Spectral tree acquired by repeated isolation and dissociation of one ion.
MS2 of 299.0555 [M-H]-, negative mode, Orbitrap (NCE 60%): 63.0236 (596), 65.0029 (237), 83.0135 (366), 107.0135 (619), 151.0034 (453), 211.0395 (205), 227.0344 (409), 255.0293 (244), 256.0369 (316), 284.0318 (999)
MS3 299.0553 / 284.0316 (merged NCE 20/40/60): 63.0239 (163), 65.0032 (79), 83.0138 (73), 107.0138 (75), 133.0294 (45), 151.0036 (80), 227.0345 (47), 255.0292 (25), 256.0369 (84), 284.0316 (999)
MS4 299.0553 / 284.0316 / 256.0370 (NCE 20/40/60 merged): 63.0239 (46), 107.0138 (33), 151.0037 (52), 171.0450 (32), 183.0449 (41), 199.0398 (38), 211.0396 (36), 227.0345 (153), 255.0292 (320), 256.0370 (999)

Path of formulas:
C16H11O6-, minus CH3 gives C15H8O6-, minus CO gives C14H8O5-
{"formula": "C16H12O6", "class": "Flavonoids / O-methylated flavonoids", "smiles": "COc1ccc(-c2cc(=O)c3c(O)cc(O)cc3o2)cc1O", "name": "Diosmetin"}
